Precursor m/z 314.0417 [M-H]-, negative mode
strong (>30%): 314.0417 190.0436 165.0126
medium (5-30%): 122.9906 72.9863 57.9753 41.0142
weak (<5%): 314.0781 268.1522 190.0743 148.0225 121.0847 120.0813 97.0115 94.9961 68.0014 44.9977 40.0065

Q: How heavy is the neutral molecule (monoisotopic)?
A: 315.0500
Q: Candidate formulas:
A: C17H14ClNOS (+1.6 ppm), C10H13F3NO5P (+2.0 ppm), C16H14NO2PS (+2.2 ppm), C7H14F5N3OS2 (-2.8 ppm), C15H13N3OS2 (-3.3 ppm); 35 CHNOPSFCl formulas within 5 ppm
Q: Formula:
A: C15H13N3OS2
Q: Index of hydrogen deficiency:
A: 11
Q: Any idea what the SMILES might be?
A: O=C(Cc1cccs1)Nc1nnc(Cc2ccccc2)s1
Q: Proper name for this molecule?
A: N-(5-benzyl-1,3,4-thiadiazol-2-yl)-2-(thiophen-2-yl)acetamide
Q: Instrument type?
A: Orbitrap ID-X
Q: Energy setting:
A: merged NCE 20/30/60
